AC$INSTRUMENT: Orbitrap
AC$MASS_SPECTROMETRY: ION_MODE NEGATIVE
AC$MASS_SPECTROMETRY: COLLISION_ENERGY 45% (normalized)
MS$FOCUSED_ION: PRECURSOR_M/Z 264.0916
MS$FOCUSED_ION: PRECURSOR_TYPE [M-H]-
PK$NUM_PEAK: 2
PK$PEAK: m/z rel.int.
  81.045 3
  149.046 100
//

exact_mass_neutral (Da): 265.0997. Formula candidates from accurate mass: C8H13F2N5O3 (+0.9 ppm), C6H15F4N5S (+1.7 ppm), C13H16ClN3O (+2.6 ppm), C11H15N5OS (-3.2 ppm), C12H16N3O2P (+3.3 ppm); 10 CHNOPSFCl formulas within 5 ppm. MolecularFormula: C11H15N5OS. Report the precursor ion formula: C11H14N5OS-. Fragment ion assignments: 81.045 C4H5N2-. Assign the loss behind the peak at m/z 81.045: C7H9N3OS. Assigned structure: CC(C)Cc1nnc(NC(=O)c2ccnn2C)s1. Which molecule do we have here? 1-methyl-N-[5-(2-methylpropyl)-1,3,4-thiadiazol-2-yl]-1H-pyrazole-5-carboxamide.
